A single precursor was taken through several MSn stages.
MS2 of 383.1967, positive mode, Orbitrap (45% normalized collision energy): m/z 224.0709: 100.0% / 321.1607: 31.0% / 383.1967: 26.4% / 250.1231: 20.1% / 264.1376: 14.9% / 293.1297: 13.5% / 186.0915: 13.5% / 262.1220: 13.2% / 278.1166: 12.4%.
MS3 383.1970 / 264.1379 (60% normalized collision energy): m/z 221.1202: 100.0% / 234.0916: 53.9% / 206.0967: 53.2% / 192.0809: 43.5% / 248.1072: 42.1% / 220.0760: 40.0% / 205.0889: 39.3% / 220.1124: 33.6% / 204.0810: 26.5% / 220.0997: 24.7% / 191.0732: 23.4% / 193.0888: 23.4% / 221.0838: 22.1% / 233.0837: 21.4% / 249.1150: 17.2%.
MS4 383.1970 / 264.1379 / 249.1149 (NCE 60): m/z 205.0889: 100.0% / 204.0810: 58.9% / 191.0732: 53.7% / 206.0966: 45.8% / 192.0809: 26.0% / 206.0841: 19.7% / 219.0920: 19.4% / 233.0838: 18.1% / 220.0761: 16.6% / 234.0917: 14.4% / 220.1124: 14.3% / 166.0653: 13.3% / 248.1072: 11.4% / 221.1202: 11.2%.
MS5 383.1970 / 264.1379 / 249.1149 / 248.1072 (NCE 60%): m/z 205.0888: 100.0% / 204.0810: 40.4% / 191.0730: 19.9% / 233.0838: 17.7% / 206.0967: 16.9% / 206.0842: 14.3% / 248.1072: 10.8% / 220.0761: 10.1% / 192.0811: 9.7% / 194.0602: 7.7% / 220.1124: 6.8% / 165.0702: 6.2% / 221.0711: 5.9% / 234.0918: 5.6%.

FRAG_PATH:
C22H27N2O4+, minus C4H9NO3 gives C18H18NO+, minus CH3 gives C17H15NO+, minus H gives C17H14NO+
1. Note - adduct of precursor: [M+H]+
2. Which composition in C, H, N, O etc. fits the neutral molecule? C22H26N2O4
3. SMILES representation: C123CCN4CC(=CC)C(CC4C1=Nc1ccc(OC)cc12)C3(CO)C(=O)OC
4. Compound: Nerbobscurine
